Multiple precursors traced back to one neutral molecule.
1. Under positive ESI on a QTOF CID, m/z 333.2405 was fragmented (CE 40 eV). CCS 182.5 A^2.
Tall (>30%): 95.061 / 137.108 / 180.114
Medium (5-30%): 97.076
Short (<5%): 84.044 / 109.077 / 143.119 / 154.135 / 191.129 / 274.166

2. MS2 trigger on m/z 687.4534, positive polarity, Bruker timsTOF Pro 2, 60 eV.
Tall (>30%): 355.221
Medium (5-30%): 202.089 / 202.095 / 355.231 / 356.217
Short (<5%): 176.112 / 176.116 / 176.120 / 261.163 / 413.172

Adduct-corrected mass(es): 332.2332 from 333.2405 as [M+H]+; 332.2321 from 687.4534 as [2M+Na]+.
{"formula": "C17H28N6O", "fragments": "from the [2M+Na]+ precursor, 355.221 C17H28N6NaO+; 202.095 C9H13N3NaO+", "smiles": "CCCN(Cc1cnn(C)c1)C(=O)NC(C)Cn1nc(C)cc1C"}
